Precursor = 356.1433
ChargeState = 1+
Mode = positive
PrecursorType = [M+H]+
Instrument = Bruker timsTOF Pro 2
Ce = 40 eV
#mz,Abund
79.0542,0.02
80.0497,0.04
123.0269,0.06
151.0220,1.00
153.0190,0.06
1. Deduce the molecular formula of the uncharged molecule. C19H21N3O2S
2. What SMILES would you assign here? CSc1ccc(C(=O)N2CCCN(C(=O)c3ccncc3)CC2)cc1
3. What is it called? 1-[4-(methylsulfanyl)benzoyl]-4-(pyridine-4-carbonyl)-1,4-diazepane
